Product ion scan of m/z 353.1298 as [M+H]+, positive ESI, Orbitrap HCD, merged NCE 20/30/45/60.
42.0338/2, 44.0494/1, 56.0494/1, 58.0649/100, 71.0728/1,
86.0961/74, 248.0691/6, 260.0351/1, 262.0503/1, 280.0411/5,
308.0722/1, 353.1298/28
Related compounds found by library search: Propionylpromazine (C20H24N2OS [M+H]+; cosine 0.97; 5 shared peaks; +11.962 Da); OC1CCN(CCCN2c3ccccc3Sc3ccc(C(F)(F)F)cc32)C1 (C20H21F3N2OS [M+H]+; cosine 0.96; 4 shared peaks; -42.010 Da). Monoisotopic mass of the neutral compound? 352.1221. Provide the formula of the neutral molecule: C18H19F3N2S. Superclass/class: Phenothiazines. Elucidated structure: CN(C)CCCN1c2ccccc2Sc2ccc(C(F)(F)F)cc21. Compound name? triflupromazine.
